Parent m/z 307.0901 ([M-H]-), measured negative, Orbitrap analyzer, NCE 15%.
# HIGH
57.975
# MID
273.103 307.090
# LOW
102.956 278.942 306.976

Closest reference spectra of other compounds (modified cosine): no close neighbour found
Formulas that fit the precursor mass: C20H17ClO (+1.9 ppm), C19H17O2P (+2.5 ppm), C18H16N2OS (-3.1 ppm), C13H19F2O4P (-5.0 ppm); 30 CHNOPSFCl formulas within 5 ppm
What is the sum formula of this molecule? C18H16N2OS
Main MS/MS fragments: 57.975 CNS-
Predicted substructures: ketone, benzene ring
Can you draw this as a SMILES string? CC1=C(C(=O)c2ccccc2)C(c2ccccc2)NC(=S)N1
